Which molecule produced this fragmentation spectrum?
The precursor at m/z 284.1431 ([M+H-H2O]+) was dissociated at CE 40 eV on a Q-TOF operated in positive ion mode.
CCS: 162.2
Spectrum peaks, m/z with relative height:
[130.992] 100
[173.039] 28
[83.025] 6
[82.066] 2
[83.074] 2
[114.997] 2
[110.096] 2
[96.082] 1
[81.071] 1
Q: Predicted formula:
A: C13H23N3O3S
Q: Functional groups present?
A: alcohol; sulfonamide; pyrazole
Q: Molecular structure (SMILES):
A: CC(C)n1cc(S(=O)(=O)N2CCCC(C)(O)CC2)cn1
